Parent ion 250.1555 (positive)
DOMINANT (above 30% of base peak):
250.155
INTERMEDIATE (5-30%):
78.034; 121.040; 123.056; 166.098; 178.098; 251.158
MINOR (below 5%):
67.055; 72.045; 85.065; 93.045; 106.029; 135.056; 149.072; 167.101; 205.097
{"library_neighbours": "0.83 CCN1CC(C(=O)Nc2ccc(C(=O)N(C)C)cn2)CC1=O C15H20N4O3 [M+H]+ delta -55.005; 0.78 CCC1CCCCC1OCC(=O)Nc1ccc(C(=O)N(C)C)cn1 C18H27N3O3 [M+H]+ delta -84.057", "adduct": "[M+H]+", "formula": "C13H19N3O2", "precursor_ion": "C13H20N3O2+", "smiles": "CN(C)C(=O)c1ccc(NCC2CCCO2)nc1", "instrument": "Bruker timsTOF Pro 2", "collision_energy": "20/40/60 eV combined", "ccs": "160.2"}
